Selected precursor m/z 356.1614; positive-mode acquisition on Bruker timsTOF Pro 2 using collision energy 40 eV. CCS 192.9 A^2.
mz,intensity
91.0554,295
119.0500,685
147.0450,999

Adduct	[M+H]+
Formula	C19H21N3O4
Smiles	Cc1cc(C(=O)NC2CCN(C(=O)c3ccc4c(c3)COC4)CC2)no1
